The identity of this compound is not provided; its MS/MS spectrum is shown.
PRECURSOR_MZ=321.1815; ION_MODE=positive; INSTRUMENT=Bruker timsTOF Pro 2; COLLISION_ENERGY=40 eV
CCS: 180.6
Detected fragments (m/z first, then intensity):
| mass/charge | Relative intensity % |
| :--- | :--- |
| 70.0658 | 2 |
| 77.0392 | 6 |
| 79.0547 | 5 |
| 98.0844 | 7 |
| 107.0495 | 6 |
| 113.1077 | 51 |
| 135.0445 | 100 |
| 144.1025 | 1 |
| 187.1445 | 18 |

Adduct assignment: [M+H]+
Molecular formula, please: C17H24N2O4
Give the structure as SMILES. N1(C(=O)c2cccc(C)c2O)CCN(CCC(=O)OC)CC1C
